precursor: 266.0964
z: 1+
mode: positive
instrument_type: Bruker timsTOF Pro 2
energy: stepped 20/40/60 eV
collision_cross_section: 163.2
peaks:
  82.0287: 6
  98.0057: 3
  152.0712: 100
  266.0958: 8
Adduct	[M+H]+
Candidate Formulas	C20H11N (-0.1 ppm), C12H15N3O2S (+2.4 ppm), C9H13F6NO (-3.8 ppm), C7H16ClN7S (+5.6 ppm), C7H15F4N3OS (+7.3 ppm); 23 CHNOPSFCl formulas within 10 ppm
Formula	C12H15N3O2S
Precursor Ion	C12H16N3O2S+
Fragments	152.0712 C8H10NO2+, 98.0057 C4H4NS+, 82.0287 C4H4NO+
Groups	amide, thiazole
Name	3-methyl-5-(propan-2-yl)-N-[(1,3-thiazol-2-yl)methyl]-1,2-oxazole-4-carboxamide
Smiles	Cc1noc(C(C)C)c1C(=O)NCc1nccs1
